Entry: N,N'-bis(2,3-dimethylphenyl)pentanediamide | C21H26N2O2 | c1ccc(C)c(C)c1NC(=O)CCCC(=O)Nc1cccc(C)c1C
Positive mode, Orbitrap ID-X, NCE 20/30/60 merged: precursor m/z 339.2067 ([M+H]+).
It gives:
{"masses": [91.054, 105.070, 120.081, 122.096, 123.080, 135.044, 148.075, 174.128, 190.123, 218.118, 339.206],
 "heights": [9, 9, 7, 7, 4, 3, 29, 2, 38, 100, 10]}
